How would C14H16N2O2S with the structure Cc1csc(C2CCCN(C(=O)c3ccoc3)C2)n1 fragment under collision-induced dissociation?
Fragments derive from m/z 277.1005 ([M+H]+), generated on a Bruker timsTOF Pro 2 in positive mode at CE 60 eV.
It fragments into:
strong (>30%): 95.0135 [C5H3O2+]
medium (5-30%): 150.0379 [C8H8NS+] 151.0452 [C8H9NS+]
weak (<5%): 67.0183 [C4H3O+] 112.0222 [C5H6NS+] 113.0292 [C5H7NS+] 137.0303 [C7H7NS+] 166.0690 [C9H12NS+]
